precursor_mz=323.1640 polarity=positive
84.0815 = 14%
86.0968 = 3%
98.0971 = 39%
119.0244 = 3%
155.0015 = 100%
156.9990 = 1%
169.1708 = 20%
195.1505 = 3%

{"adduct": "[M+H]+", "candidate_formulas": "C21H22O3 (-0.5 ppm), C16H23ClN4O (+2.1 ppm), C15H28Cl2N2O (-3.6 ppm), C9H20ClFN10 (+6.9 ppm), C12H27N4O2PS (-7.8 ppm); 37 CHNOPSFCl formulas within 10 ppm", "formula": "C16H23ClN4O", "groups": "tertiary amine, urea, pyridine, piperidine, pyrrolidine, aryl chloride", "smiles": "c1(NC(=O)N2CCC(CN3CCCCC3)C2)cncc(Cl)c1", "name": "N-(5-chloropyridin-3-yl)-3-[(piperidin-1-yl)methyl]pyrrolidine-1-carboxamide", "instrument": "Bruker timsTOF Pro 2", "collision_energy": "40 eV", "ccs": "175.9"}
